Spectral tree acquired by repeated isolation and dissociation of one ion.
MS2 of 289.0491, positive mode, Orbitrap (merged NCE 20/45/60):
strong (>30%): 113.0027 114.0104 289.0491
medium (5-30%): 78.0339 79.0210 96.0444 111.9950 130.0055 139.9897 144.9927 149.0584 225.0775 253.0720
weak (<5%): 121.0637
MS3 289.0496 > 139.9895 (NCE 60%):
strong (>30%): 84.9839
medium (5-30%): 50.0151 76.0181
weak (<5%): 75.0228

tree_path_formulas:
C13H10ClN4O2+ -(C7H7N3O)-> C6H3ClNO+
What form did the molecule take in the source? [M+H]+. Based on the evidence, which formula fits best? C13H9ClN4O2. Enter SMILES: O=C(Nc1ccc2[nH]c(=O)[nH]c2c1)c1ccncc1Cl.
